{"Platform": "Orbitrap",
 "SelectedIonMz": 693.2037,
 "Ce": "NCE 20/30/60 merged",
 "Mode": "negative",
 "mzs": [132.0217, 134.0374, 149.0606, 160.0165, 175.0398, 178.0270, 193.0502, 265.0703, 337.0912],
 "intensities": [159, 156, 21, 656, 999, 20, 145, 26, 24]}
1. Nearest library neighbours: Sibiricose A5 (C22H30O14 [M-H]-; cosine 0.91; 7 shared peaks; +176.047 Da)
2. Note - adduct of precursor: [M-H]-
3. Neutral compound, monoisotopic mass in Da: 694.2109
4. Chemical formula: C32H38O17
5. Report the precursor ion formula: C32H37O17-
6. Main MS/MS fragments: 193.0502 C10H9O4-, 175.0398 C10H7O3-, 160.0165 C9H4O3-, 134.0374 C8H6O2-, 132.0217 C8H4O2-
7. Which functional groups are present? ester, phenol, alcohol, methoxy, glycoside, benzene ring
8. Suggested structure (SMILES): COc1cc(C=CC(=O)OCC2OC(CO)(OC3OC(CO)C(O)C(O)C3O)C(OC(=O)C=Cc3ccc(O)c(OC)c3)C2O)ccc1O
9. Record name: helonioside A
10. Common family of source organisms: Smilacaceae
